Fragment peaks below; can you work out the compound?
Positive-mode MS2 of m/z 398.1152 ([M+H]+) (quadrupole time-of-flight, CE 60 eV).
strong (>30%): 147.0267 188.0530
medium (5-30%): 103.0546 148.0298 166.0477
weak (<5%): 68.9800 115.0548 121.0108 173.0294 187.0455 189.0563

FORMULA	C18H18F3N3O2S
SMILES	Cc1nc(-c2cccc(CNC(=O)C3CCCN3C(=O)C(F)(F)F)c2)cs1
